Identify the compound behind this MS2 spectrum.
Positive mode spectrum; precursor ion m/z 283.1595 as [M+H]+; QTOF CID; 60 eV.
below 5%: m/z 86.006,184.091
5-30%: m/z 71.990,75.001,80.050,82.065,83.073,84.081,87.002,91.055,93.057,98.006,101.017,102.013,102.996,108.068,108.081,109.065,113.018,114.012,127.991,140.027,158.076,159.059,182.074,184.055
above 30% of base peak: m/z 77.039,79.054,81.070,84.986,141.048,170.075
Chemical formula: C13H22N4OS. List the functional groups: amide, aniline nitrogen, piperidine. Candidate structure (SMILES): CC1CCC(C(N)=O)CN1c1nnc(C(C)(C)C)s1.
